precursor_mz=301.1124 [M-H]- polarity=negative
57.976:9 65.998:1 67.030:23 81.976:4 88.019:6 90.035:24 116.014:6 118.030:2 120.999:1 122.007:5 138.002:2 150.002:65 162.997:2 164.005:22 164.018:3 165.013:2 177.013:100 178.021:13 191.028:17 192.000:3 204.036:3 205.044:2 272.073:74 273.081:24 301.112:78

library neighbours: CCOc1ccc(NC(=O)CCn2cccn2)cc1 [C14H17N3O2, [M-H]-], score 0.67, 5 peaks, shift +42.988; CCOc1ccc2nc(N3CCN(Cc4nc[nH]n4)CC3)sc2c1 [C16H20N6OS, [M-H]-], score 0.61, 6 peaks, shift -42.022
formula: C15H18N4OS
fragments: 272.073 C13H12N4OS-; 177.013 C8H5N2OS-; 150.002 C7H4NOS-
smiles: CCOc1cccc2sc(NCCCn3ccnc3)nc12
instrument: Orbitrap ID-X, MSn scans merged into one pseudo-MS2
collision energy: merged NCE 20/30/40/60
